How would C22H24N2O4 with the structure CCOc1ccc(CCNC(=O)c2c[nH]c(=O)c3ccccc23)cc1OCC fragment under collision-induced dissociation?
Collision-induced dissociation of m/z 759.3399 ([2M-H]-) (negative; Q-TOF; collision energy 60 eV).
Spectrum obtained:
(144.0459 0.13)[C9H6NO-] (187.0503 0.07)[C10H7N2O2-] (199.0499 0.12)[C11H7N2O2-] (335.1053 0.03)[C19H15N2O4-] (379.1669 1.00)[C22H23N2O4-]
